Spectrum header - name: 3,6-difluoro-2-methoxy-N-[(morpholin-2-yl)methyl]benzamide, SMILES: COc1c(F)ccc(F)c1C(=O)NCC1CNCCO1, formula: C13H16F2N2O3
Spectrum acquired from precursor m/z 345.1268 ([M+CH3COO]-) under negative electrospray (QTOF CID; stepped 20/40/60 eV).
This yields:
Product m/z | 285.105 | 129.016 | 345.127 | 317.131 | 89.002 | 109.009
RelativeIntensity | 100 | 56 | 15 | 8 | 6 | 5
annotation | C13H15F2N2O3- | C6H3F2O- | - | - | - | C6H2FO-
Ion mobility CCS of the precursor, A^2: 191.6
